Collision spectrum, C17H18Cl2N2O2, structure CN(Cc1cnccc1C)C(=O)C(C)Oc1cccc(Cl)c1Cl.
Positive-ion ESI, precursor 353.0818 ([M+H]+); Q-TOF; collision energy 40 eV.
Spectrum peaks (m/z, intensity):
|| Ion m/z || rel. int. || Ion ||
|| 135.0919 || 100 || C8H11N2+ ||
|| 107.0730 || 32 || C7H9N+ ||
|| 106.0654 || 29 || C7H8N+ ||
|| 177.1026 || 19 || C10H13N2O+ ||
|| 120.0810 || 14 || C8H10N+ ||
|| 121.0885 || 8 ||  ||
|| 118.0652 || 6 || C8H8N+ ||
|| 191.1181 || 2 || C11H15N2O+ ||
CCS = 173.8
